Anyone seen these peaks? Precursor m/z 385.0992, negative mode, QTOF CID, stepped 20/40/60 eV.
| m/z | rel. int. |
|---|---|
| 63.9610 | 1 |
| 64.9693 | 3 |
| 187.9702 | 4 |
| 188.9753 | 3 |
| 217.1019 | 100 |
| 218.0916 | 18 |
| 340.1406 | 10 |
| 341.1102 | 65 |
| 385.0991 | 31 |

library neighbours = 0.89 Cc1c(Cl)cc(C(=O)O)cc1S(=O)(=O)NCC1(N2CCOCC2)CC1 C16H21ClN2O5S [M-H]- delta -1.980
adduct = [M-H]-
formula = C17H23ClN2O4S
smiles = Cc1c(C(=O)O)cc(Cl)cc1S(=O)(=O)N1CCC2(CCCN(C)C2)C1
